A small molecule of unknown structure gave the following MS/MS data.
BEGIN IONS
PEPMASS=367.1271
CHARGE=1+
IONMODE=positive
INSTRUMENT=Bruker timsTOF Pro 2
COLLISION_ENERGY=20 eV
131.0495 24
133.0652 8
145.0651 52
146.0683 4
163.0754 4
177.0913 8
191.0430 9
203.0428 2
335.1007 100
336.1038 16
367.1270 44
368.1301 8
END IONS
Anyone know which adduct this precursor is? [M+H]+
Formula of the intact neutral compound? C18H17F3N2O3
What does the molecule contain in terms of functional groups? amide; methoxy; benzene ring; pyridine; trifluoromethyl
Identify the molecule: N-[3-(methoxymethyl)-3,4-dihydro-2H-1-benzopyran-3-yl]-6-(trifluoromethyl)pyridine-2-carboxamide
Inferred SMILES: c12ccccc1CC(COC)(NC(=O)c1cccc(C(F)(F)F)n1)CO2
